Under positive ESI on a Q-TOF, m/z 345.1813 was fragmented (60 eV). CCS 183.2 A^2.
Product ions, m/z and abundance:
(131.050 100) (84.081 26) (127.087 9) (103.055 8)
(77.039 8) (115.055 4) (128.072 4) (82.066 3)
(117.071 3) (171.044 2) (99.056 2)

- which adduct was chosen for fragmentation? [M+H]+
- Ion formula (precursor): C19H25N2O4+
- What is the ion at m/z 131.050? C9H7O+
- Do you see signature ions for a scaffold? 84.081 = tetrahydropyridinium (piperidine type), 77.039 = phenyl
- Write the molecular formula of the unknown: C19H24N2O4
- Structure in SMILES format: CCOC(=O)N1CCC(NC(=O)CCc2cc3ccccc3o2)CC1
- Substance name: ethyl 4-[3-(1-benzofuran-2-yl)propanamido]piperidine-1-carboxylate
